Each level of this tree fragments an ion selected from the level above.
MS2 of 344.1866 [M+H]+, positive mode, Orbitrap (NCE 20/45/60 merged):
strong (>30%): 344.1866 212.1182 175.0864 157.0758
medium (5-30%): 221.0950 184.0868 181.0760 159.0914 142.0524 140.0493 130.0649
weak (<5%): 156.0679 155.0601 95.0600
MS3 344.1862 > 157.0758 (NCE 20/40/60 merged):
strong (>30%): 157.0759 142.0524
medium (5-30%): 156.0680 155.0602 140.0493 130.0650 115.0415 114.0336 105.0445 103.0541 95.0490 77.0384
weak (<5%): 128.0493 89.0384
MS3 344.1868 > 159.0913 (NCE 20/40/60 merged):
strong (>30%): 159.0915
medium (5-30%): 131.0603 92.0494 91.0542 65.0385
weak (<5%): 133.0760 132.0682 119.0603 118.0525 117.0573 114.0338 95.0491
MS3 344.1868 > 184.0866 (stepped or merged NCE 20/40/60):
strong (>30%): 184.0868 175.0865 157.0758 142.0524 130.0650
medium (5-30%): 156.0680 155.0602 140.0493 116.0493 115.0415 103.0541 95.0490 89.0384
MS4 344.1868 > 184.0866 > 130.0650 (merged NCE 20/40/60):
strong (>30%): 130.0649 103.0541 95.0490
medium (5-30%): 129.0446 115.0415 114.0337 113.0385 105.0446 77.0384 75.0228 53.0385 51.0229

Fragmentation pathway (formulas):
C21H22N5+ -(C11H13N3)-> C10H9N2+
C21H22N5+ -(C11H11N3)-> C10H11N2+
C21H22N5+ -(C10H12N2)-> C11H10N3+ -(C2H2N2)-> C9H8N+
Formula: C21H21N5
Smiles: Cc1nc2ccccc2n1C1CN(c2nc3c(cc2C#N)CCCC3)C1
